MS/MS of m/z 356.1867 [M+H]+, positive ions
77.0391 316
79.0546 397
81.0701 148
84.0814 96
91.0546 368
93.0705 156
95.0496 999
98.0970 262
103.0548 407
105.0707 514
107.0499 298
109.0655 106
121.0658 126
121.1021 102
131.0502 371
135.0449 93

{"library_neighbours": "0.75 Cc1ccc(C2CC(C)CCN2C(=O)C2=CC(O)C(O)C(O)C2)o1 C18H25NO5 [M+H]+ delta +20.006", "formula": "C21H25NO4", "smiles": "Cc1ccc(C2CCCCCN2C(=O)CCc2ccc(C(=O)O)cc2)o1", "instrument": "Bruker timsTOF Pro 2", "collision_energy": "60 eV", "ccs": "188.0"}
